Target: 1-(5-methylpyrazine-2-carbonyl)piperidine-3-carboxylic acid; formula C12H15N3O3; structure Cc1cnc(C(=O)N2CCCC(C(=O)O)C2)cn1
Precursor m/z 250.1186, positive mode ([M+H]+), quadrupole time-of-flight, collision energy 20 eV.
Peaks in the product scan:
**+ (0-5%)** 84.0814; 111.0552; 139.0507; 203.0817; 214.0988
**++ (5-30%)** 113.0601; 204.1137
**+++ (30-100%)** 93.0451; 121.0400; 232.1083; 250.1193
Ion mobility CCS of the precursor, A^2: 152.8
